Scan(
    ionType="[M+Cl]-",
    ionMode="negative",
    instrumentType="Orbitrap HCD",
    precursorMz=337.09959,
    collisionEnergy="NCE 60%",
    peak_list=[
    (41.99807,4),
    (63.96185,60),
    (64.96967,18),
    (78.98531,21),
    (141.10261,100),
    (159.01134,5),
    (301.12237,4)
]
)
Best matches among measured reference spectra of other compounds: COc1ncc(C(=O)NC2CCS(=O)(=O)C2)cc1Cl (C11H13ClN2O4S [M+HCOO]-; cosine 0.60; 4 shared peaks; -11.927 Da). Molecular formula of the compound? C13H22N2O4S. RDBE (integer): 4. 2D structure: O=C(CC1CCS(=O)(=O)C1)NNC(=O)C1CCCCC1.
